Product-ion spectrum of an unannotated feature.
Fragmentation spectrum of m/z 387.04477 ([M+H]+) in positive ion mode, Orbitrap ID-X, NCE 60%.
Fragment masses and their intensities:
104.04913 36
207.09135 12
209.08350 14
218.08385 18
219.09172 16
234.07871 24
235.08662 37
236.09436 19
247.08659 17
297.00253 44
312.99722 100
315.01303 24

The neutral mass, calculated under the [M+H]+ assumption, is 387.04477 - 1.0073 = 386.0375 Da.
Allowing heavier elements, C17H15BrN4O2 fits at -0.9 ppm (RDBE 12).
Consistent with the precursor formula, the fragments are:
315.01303 C15H12BrN2O+, loss of C2H4N2O
312.99722 C15H10BrN2O+, loss of C2H6N2O
297.00253 C15H10BrN2+, loss of C2H6N2O2
235.08662 C15H11N2O+, loss of C2H5BrN2O
234.07871 C15H10N2O+, loss of C2H6BrN2O
Which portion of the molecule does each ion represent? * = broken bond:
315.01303 *Oc1ccc(Br)cc1-c1ccnn1-c1ccccc1
312.99722 *Oc1ccc(Br)cc1-c1ccnn1-c1ccccc1
297.00253 *c1ccc(Br)cc1-c1ccnn1-c1ccccc1
235.08662 *Oc1ccc(*)cc1-c1ccnn1-c1ccccc1
Assigned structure C(=O)(COc1ccc(Br)cc1-c1ccnn1-c1ccccc1)NN; molecular formula C17H15BrN4O2.
